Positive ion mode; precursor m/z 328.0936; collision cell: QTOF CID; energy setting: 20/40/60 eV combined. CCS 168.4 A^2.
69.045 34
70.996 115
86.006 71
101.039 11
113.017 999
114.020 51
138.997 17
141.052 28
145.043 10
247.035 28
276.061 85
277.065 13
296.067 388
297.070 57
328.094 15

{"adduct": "[M+H]+", "candidate_formulas": "C9H18F4NO5P (+1.4 ppm), C14H15F2N3O2S (+3.1 ppm), C8H18Cl2F3N5O (+7.0 ppm), C8H16Cl2FN9 (-8.1 ppm), C12H23FNO2PS2 (-8.8 ppm); 68 CHNOPSFCl formulas within 10 ppm", "formula": "C14H15F2N3O2S", "fragments": "296.067 C13H12F2N3OS+, 113.017 C4H5N2S+, 69.045 C3H5N2+", "neutral_losses": "CH4O (methanol) to 296.067", "smiles": "COCc1csc(NC(=O)NCCc2ccc(F)c(F)c2)n1", "name": "1-[2-(3,4-difluorophenyl)ethyl]-3-[4-(methoxymethyl)-1,3-thiazol-2-yl]urea"}
